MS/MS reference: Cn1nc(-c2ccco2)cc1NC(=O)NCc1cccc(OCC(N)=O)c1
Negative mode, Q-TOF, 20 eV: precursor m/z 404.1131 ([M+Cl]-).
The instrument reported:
147.056/0.04
162.068/0.09
205.062/1.00
368.136/0.99
404.112/0.12
CCS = 275.0
